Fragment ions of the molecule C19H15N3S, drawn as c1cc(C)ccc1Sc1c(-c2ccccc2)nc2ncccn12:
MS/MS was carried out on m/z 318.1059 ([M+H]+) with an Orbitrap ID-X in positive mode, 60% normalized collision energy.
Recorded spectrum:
major (30-100%): 195.079 226.043 227.051 | moderate (5-30%): 121.010 148.021 182.071 194.071 196.087 199.032 318.106 | minor (0-5%): 98.006 123.026 168.068 248.053
